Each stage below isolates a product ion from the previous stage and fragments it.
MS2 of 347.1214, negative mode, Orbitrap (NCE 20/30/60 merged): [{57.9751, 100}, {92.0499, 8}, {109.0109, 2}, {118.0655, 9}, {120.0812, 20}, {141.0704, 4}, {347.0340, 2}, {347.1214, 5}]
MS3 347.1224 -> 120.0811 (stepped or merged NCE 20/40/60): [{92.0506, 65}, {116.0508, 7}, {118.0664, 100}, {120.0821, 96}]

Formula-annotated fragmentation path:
C21H19N2OS- -(C13H9NOS)-> C8H10N-
- What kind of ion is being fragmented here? [M-H]-
- What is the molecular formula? C21H20N2OS
- Write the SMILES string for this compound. CCN(C(=S)NC(=O)Cc1cccc2ccccc12)c1ccccc1
